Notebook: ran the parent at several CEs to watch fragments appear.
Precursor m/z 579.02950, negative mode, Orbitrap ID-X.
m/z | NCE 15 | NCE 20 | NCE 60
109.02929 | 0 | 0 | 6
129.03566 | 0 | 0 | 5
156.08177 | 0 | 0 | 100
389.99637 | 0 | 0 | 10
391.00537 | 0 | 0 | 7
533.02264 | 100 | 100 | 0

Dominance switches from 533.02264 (C25H17Cl3FN2O4-) to 156.08177 (C11H10N-) across the collision energy range.
1. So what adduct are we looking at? [M+HCOO]-
2. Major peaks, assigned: 533.02264 C25H17Cl3FN2O4-; 156.08177 C11H10N-
3. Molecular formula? C25H18Cl3FN2O4
4. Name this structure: Safusidenib
5. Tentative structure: Cc1cn(C(=O)c2c(-c3c(Cl)cc(Cl)cc3Cl)noc2C(C)(C)F)c2cccc(C=CC(=O)O)c12
